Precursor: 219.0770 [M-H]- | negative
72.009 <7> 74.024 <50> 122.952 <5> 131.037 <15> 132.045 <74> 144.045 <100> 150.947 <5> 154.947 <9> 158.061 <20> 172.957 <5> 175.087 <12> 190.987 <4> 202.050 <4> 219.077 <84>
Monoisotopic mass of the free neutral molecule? 220.0848
Possible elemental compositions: C9H14F2N2S (-1.4 ppm), C6H13ClN6O (+1.5 ppm), C11H12N2O3 (-2.3 ppm), C6H12F4N2O2 (+3.6 ppm)
Molecular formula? C11H12N2O3
Interpreted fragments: 202.050 C11H8NO3-; 175.087 C10H11N2O-; 158.061 C10H8NO-; 144.045 C9H6NO-; 132.045 C8H6NO-; 131.037 C8H5NO-; 74.024 C2H4NO2-; 72.009 C2H2NO2-
Classification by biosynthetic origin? Amino acids and Peptides > Small peptides > Aminoacids
Inferred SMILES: NC(Cc1c[nH]c2ccc(O)cc12)C(=O)O
What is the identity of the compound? 5-hydroxy-L-tryptophan
Has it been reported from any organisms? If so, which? Homo sapiens
Instrument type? Orbitrap ID-X
Collision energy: stepped or merged NCE 20/30/60
